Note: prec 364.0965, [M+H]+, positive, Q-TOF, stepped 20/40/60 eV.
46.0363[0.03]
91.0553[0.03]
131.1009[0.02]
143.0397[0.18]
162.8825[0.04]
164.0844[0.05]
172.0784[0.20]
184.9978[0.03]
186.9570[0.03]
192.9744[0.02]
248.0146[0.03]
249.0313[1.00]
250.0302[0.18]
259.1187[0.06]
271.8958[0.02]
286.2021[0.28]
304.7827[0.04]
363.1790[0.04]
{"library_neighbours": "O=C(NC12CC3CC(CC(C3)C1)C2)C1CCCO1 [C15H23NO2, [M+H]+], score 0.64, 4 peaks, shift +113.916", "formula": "C16H17N3O5S", "fragments": "249.0313 C11H9N2O3S+", "smiles": "C1CCC(C(=O)O)N1C(=O)c1cnn(-c2ccccc2S(C)(=O)=O)c1"}
